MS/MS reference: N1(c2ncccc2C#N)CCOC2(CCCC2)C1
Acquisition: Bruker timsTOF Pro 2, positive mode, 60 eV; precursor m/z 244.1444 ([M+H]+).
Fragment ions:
```
  170.071 Th / 22
  155.061 Th / 6
  146.072 Th / 15
  132.057 Th / 13
  131.061 Th / 11
  129.045 Th / 8
  120.057 Th / 48
  119.061 Th / 24
  118.053 Th / 11
  105.046 Th / 32
  104.051 Th / 6
  103.030 Th / 100
  102.035 Th / 8
  93.046 Th / 12
  92.050 Th / 14
  81.070 Th / 23
  79.054 Th / 38
  78.034 Th / 62
  77.039 Th / 31
  76.019 Th / 37
```
